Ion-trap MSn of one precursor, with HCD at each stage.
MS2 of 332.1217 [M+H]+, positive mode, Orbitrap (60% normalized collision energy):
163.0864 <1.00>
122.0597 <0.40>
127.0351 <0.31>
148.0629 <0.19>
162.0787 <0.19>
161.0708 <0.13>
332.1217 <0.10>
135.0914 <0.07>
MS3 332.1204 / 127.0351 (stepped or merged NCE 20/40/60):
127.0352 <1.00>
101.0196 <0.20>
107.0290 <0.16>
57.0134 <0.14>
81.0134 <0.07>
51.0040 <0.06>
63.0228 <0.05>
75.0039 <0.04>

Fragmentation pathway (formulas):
C17H16F2N3O2+, minus C10H11N3O2 gives C7H5F2+
1. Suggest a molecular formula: C17H15F2N3O2
2. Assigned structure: Cn1ccc2c(cc(C(=O)NCc3cc(F)cc(F)c3)n2C)c1=O
3. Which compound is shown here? N-[(3,5-DIFLUOROPHENYL)METHYL]-1,5-DIMETHYL-4-OXO-1H,4H,5H-PYRROLO[3,2-C]PYRIDINE-2-CARBOXAMIDE
